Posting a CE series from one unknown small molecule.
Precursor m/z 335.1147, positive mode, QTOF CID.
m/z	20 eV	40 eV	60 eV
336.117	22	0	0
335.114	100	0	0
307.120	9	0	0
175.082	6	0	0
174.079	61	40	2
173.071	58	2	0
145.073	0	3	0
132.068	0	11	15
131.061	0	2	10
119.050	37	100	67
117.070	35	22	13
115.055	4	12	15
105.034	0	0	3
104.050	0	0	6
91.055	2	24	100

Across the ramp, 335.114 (C18H15N4O3+) is the base peak at the low end and 91.055 (C7H7+) at the high end.
adduct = [M+H]+
formula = C18H14N4O3
smiles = Cc1cccc(-c2nnc(COc3cccc(-c4nnco4)c3)o2)c1
